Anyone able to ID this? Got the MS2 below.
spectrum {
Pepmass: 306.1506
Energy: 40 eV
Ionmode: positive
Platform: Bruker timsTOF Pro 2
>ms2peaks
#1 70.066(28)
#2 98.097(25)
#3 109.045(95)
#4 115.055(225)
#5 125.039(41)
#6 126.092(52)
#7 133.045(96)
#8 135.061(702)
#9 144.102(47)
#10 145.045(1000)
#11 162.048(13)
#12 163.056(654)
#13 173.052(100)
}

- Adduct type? [M+H]+
- Formula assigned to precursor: C17H21FNO3+
- Formula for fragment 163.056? C10H8FO+
- Which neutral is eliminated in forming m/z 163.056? C7H13NO2
- Identify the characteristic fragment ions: 109.045 = fluorobenzyl
- So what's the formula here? C17H20FNO3
- Substructures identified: carboxylic acid, amide, benzene ring, aryl fluoride
- Which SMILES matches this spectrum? CC(CN(C(=O)C1CC1c1ccccc1F)C1CC1)C(=O)O
- Name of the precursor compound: 3-{N-cyclopropyl-1-[2-(2-fluorophenyl)cyclopropyl]formamido}-2-methylpropanoic acid
